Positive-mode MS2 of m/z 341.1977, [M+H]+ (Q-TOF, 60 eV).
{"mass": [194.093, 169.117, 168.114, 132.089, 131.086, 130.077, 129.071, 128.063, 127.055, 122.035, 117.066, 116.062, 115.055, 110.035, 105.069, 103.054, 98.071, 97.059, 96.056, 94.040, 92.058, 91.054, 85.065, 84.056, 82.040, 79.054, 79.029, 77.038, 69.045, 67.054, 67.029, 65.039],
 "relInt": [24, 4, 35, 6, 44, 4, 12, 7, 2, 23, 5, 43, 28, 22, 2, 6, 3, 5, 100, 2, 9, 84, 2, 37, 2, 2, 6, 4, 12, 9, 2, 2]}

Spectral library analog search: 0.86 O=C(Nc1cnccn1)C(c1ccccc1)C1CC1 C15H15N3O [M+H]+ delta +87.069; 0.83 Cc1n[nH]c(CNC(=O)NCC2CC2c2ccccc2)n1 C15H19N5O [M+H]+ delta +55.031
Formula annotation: C19H24N4O2
Ion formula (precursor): C19H25N4O2+
Top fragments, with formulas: 194.093 C9H12N3O2+, 168.114 C8H14N3O+, 131.086 C10H11+, 116.062 C9H8+, 115.055 C9H7+, 96.056 C4H6N3+, 91.054 C7H7+, 84.056 C3H6N3+
What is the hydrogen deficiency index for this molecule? 10
Functional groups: urea; benzene ring; pyrazole
Structure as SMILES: O=C(NCc1ccc(C2CC2)cc1)Nc1ccnn1CC1CCOC1
Molecule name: 1-[(4-cyclopropylphenyl)methyl]-3-{1-[(oxolan-3-yl)methyl]-1H-pyrazol-5-yl}urea
